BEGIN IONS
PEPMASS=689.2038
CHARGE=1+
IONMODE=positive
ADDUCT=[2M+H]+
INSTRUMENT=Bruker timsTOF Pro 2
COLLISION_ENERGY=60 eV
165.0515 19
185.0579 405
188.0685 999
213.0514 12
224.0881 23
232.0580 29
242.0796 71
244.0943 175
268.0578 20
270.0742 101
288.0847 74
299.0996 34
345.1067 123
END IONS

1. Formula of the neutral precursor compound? C15H15F3N2O4
2. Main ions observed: 270.0742 C13H11F3NO2+; 244.0943 C12H13F3NO+; 188.0685 C9H9F3N+
3. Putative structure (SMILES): CN1C(=O)CC(C(=O)NCC(=O)O)C1c1ccc(C(F)(F)F)cc1
